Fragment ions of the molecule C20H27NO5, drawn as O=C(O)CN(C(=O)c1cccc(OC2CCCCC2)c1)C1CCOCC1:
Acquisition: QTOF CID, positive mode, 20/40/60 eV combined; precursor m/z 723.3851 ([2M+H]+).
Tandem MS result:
114.092 4 C6H12NO+
121.029 11 C7H5O2+
203.107 100 C13H15O2+
362.197 73 C20H28NO5+
